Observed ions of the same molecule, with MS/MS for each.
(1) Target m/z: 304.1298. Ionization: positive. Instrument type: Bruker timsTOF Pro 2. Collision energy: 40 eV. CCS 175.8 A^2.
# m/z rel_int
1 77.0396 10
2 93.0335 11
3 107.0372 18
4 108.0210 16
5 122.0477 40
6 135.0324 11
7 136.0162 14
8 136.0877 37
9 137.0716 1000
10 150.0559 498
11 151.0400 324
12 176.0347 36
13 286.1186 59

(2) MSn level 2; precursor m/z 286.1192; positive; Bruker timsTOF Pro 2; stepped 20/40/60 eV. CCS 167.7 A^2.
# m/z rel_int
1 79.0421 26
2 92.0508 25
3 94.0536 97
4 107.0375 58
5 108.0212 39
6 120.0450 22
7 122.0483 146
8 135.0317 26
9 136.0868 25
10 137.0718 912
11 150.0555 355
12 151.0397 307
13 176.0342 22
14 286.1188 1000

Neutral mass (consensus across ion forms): 303.1225 from 304.1298 as [M+H]+; 303.1225 from 286.1192 as [M+H-H2O]+
- Give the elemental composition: C15H17N3O4
- Assign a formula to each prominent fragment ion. from the [M+H]+ precursor, 286.1186 C15H16N3O3+; 151.0400 C8H7O3+; 150.0559 C8H8NO2+; 137.0716 C7H9N2O+; 122.0477 C6H6N2O+
- Annotation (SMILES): COc1cc(NC(=O)c2cc(C(C)C)[nH]n2)ccc1C(=O)O
